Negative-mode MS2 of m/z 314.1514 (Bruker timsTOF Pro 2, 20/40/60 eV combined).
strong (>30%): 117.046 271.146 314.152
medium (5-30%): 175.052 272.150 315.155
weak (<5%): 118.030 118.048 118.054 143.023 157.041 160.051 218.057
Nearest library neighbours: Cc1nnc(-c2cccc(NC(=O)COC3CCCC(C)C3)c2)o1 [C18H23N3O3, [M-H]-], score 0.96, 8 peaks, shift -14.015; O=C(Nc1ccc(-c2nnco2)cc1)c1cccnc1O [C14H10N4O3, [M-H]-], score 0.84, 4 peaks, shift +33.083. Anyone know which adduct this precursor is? [M-H]-. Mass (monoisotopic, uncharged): 315.1583. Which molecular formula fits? C17H21N3O3. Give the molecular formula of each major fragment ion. 160.051 C8H6N3O-, 118.030 C7H4NO-, 117.046 C7H5N2-. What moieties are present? amide; benzene ring. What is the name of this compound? 2-[(3-methylcyclohexyl)oxy]-N-[3-(1,3,4-oxadiazol-2-yl)phenyl]acetamide. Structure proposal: CC1CCCC(OCC(=O)Nc2cccc(-c3nnco3)c2)C1.
